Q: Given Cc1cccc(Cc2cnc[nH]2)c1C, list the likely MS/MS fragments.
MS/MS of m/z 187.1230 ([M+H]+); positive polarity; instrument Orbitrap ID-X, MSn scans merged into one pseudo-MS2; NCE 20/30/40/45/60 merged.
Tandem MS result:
54.034:17 81.044:100[C4H5N2+] 119.085:2[C9H11+] 187.123:41[C12H15N2+]
